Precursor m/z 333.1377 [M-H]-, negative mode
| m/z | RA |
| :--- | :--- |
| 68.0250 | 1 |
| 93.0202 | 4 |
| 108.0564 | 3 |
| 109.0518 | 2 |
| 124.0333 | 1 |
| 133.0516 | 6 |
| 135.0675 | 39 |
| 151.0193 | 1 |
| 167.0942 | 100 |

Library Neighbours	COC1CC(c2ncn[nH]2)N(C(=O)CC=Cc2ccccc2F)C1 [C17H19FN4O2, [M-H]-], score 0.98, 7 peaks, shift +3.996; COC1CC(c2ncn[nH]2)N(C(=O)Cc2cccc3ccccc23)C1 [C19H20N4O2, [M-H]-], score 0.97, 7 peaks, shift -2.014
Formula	C16H19FN4O3
Smiles	COc1ccc(F)cc1CC(=O)N1CC(OC)CC1c1ncn[nH]1
Name	2-(5-fluoro-2-methoxyphenyl)-1-[(2S,4R)-4-methoxy-2-(1H-1,2,4-triazol-5-yl)pyrrolidin-1-yl]ethan-1-one
Instrument	Bruker timsTOF Pro 2
Collision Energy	40 eV
Ccs	176.6
